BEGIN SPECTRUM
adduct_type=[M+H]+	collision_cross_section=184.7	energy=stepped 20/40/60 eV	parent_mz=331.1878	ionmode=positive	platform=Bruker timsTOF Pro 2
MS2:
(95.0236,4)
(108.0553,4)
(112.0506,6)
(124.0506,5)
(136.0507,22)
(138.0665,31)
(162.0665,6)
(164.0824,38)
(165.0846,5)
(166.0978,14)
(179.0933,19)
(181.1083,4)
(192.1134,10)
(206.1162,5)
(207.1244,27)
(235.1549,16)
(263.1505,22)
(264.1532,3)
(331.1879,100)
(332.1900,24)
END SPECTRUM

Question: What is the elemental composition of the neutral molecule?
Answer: C16H22N6O2
Question: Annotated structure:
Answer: c1(N2CCN(C(=O)C(C)n3ccnc3)CC2)nccc(OCC)n1
